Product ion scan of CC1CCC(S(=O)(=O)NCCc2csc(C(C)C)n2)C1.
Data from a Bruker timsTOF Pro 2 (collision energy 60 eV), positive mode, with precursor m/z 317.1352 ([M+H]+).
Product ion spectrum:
peakList = [(83.086,6,"C6H11+"),(85.011,27,"C4H5S+"),(94.066,10),(108.081,14),(112.022,9,"C5H6NS+"),(126.038,26,"C6H8NS+"),(127.045,59,"C6H9NS+"),(138.038,77,"C7H8NS+"),(139.045,100,"C7H9NS+"),(141.061,24,"C7H11NS+"),(142.068,92,"C7H12NS+"),(154.069,49,"C8H12NS+")]
CCS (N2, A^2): 172.8
